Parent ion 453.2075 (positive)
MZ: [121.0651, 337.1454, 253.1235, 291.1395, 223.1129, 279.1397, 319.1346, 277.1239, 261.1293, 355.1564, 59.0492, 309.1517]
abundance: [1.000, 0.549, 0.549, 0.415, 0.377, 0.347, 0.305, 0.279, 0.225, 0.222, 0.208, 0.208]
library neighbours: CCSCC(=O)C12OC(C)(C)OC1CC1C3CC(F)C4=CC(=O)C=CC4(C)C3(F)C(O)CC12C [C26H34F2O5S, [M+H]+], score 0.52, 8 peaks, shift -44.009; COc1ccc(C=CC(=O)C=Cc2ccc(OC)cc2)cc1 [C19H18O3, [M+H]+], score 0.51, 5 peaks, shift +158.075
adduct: [M+H]+
candidate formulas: C24H30F2O6 (-1.8 ppm), C22H29F5O4 (+3.6 ppm), C18H34ClF4N2O2P (+4.4 ppm); 97 CHNOPSFCl formulas within 5 ppm
formula: C24H30F2O6
fragments: 291.1395 C17H20FO3+, 253.1235 C14H18FO3+, 121.0651 C8H9O+
class: Hydroxysteroids
groups: ketone, alcohol, steroid-type tetracycle
name: Fluocinolone acetonide
smiles: C(O)C(=O)C12OC(C)(C)OC1CC1C3CC(F)C4=CC(=O)C=CC4(C)C3(F)C(O)CC12C
instrument: Orbitrap ID-X
collision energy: NCE 20%
